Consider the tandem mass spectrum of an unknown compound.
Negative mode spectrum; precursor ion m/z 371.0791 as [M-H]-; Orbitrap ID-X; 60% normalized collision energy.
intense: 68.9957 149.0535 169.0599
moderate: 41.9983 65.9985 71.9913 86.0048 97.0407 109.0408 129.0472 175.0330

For [M-H]- the neutral molecule weighs 371.0791 + 1.0073 = 372.0864.
Mass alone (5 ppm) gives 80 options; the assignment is C15H15F3N4O2S, error -1.1 ppm, RDBE 9.
Explained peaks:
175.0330 C9H7N2S-, loss of C6H7F3N2O2
169.0599 C5H8F3N2O-, loss of C10H6N2OS
149.0535 C5H7F2N2O-, loss of C10H7FN2OS
129.0472 C5H6FN2O-, loss of C10H8F2N2OS
109.0408 C5H5N2O-, loss of C10H9F3N2OS
86.0048 C3HFNO-, loss of C12H13F2N3OS
68.9957 CF3-, loss of C14H14N4O2S
65.9985 C3NO-, loss of C12H14F3N3OS
41.9983 CNO-, loss of C14H14F3N3OS; cyanate
Substructure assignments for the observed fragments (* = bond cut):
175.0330 *Nc1csnc1-c1ccccc1
169.0599 *NC(C)C(=O)NCC(F)(F)F
68.9957 *C(F)(F)F
Structure: CC(NC(=O)Nc1csnc1-c1ccccc1)C(=O)NCC(F)(F)F (C15H15F3N4O2S).
